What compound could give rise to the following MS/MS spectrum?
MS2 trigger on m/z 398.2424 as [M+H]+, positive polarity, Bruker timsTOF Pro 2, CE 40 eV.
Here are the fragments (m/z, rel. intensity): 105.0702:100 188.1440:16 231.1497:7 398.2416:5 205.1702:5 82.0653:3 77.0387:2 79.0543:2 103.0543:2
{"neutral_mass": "397.2341", "precursor_ion": "C21H31F3N3O+", "fragments": "231.1497 C14H19N2O+; 205.1702 C13H21N2+; 105.0702 C8H9+", "diagnostic_ions": "77.0387 = phenyl", "formula": "C21H30F3N3O", "rdbe": "7", "groups": "tertiary amine, urea, benzene ring, piperidine, trifluoromethyl", "name": "3-{1-[(2-methylphenyl)methyl]piperidin-4-yl}-1-[4-(trifluoromethyl)cyclohexyl]urea", "smiles": "Cc1ccccc1CN1CCC(NC(=O)NC2CCC(C(F)(F)F)CC2)CC1"}
